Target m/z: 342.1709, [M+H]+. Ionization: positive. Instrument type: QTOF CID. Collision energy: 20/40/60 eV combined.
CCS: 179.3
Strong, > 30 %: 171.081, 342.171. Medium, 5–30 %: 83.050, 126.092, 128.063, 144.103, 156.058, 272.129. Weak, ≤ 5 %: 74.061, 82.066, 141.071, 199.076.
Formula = C20H23NO4
Fragments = 171.081 C12H11O+; 156.058 C11H8O+; 144.103 C7H14NO2+; 128.063 C10H8+; 83.050 C5H7O+
Smiles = COc1ccc2cccc(CC(=O)N3CCOC4(CCOC4)C3)c2c1
